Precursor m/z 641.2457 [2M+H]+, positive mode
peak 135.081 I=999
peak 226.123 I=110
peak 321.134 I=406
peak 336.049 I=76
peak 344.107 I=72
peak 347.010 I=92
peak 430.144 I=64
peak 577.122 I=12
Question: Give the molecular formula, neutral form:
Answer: C16H20N2O3S
Question: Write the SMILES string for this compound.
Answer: CNS(=O)(=O)c1ccc(NCc2ccc(C)c(OC)c2)cc1
Question: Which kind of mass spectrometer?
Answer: Bruker timsTOF Pro 2
Question: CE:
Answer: 40 eV
Question: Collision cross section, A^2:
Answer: 289.8
